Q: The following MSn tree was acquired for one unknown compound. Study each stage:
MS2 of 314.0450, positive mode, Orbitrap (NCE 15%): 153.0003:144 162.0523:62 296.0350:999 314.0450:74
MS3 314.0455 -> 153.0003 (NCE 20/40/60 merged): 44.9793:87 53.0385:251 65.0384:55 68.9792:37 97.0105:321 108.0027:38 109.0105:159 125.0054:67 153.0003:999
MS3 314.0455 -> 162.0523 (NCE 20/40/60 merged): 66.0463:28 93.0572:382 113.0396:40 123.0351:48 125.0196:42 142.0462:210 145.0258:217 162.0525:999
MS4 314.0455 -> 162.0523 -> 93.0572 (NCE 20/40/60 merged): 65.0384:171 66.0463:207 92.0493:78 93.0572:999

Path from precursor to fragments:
C14H11F3NO2S+ -(C7H6F3N)-> C7H5O2S+
C14H11F3NO2S+ -(C7H4O2S)-> C7H7F3N+ -(CF3)-> C6H7N+
ADDUCT	[M+H]+
FORMULA	C14H10F3NO2S
NAME	2-{[2-amino-4-(trifluoromethyl)phenyl]sulfanyl}benzoic acid
SMILES	Nc1cc(C(F)(F)F)ccc1Sc1ccccc1C(=O)O
